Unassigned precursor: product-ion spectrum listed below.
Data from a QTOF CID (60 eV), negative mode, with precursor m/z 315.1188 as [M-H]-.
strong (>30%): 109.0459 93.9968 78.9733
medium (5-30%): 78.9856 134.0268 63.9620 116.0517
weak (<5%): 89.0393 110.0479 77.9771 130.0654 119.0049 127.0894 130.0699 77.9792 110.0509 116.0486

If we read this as [M-H]-, the neutral should be 315.1188 + 1.0073 = 316.1261 Da.
Mass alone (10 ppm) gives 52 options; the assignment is C14H21FN2O3S, error +1.2 ppm, RDBE 5.
Consistent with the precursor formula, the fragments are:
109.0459 C7H6F-, loss of C7H14N2O3S
93.9968 CH4NO2S-, loss of C13H16FNO
89.0393 C7H5-, loss of C7H15FN2O3S
78.9856 CH3O2S-, loss of C13H17FN2O
78.9733 HNO2S-, loss of C14H19FNO
77.9771 CH2O2S-, loss of C13H18FN2O
63.9620 O2S-, loss of C14H20FN2O
Explained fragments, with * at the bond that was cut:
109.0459 *Cc1ccccc1F
93.9968 *NS(C)(=O)=O
89.0393 *Cc1ccccc1*
78.9856 *S(C)(=O)=O
Compound: C(C)(C)(NS(C)(=O)=O)C(=O)NC(C)Cc1ccccc1F; Formula: C14H21FN2O3S
FYI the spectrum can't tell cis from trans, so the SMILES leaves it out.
